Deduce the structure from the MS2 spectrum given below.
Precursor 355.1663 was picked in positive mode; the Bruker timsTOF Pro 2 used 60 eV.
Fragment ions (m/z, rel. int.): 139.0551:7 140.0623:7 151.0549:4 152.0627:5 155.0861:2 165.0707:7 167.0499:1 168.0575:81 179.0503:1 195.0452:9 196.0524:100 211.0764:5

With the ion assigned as [M+H]+, the free molecule has mass 355.1663 - 1.0073 = 354.1590.
Of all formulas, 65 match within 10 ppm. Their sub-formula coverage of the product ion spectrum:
C20H22N2O4 +3.0 ppm, 100%
C20H22F4O -4.7 ppm, 88%
C10H21ClF2N10 -4.8 ppm, 91%
C14H23N6O3P +5.9 ppm, 88%
C20H23ClN4 -5.9 ppm, 96%
Record: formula C20H22N2O4; mass accuracy +3.0 ppm; RDBE 11; chosen by fragment support.
Can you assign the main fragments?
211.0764 C14H11O2+, loss of C6H12N2O2
196.0524 C13H8O2+, loss of C7H15N2O2
195.0452 C13H7O2+, loss of C7H16N2O2
168.0575 C12H8O+, loss of C8H15N2O3
165.0707 C13H9+, loss of C7H14N2O4
152.0627 C12H8+, loss of C8H15N2O4
151.0549 C12H7+, loss of C8H16N2O4
140.0623 C11H8+, loss of C9H15N2O4
139.0551 C11H7+, loss of C9H16N2O4
Matched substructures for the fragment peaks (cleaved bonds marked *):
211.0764 *C(=O)c1ccccc1-c1ccccc1OC
196.0524 *Oc1ccccc1-c1ccccc1C(*)=O
195.0452 *Oc1ccccc1-c1ccccc1C(*)=O
168.0575 *Oc1ccccc1-c1ccccc1*
Identified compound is rac-2-[(3R,4S)-4-hydroxy-1-{2'-methoxy-[1,1'-biphenyl]-2-carbonyl}pyrrolidin-3-yl]acetamide; C20H22N2O4; c1(C(=O)N2CC(O)C(CC(N)=O)C2)ccccc1-c1ccccc1OC
